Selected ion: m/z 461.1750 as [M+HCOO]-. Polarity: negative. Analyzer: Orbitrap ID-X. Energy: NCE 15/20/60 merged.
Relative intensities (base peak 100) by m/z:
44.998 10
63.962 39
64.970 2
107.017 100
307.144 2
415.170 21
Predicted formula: C22H28N2O4S. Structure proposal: CCCS(=O)(=O)N1CCCc2cc(NC(=O)Cc3ccc(OCC)cc3)ccc21.
